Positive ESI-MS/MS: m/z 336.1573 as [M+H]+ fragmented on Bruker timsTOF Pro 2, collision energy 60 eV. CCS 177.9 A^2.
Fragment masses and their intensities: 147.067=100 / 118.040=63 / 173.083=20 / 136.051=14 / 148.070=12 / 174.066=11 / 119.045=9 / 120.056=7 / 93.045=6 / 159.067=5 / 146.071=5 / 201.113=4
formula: C17H17N7O
smiles: c1nc(N2CCC(n3c(=O)[nH]c4cccnc43)CC2)c2cc[nH]c2n1
name: 3-(1-{7H-pyrrolo[2,3-d]pyrimidin-4-yl}piperidin-4-yl)-1H,2H,3H-imidazo[4,5-b]pyridin-2-one
